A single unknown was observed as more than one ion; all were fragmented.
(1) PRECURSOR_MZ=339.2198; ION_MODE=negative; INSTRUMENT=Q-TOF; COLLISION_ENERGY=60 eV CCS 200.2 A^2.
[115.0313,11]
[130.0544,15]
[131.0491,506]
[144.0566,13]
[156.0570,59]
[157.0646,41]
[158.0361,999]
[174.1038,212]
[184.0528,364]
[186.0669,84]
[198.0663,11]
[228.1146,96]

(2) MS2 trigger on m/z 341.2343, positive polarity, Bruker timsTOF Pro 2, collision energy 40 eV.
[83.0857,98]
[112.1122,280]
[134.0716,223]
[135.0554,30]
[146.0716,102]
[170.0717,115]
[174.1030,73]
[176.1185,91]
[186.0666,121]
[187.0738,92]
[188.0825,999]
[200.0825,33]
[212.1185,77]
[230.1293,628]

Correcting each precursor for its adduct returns 340.2271 from 339.2198 as [M-H]-, 340.2270 from 341.2343 as [M+H]+.
Formula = C20H28N4O
Fragments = from the [M+H]+ precursor, 230.1293 C13H16N3O+, 188.0825 C10H10N3O+, 186.0666 C10H8N3O+, 134.0716 C7H8N3+, 112.1122 C7H14N+
Name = 1-cyclohexyl-N-[1-(propan-2-yl)-1H-indazol-6-yl]azetidine-3-carboxamide
Smiles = CC(C)n1ncc2ccc(NC(=O)C3CN(C4CCCCC4)C3)cc21
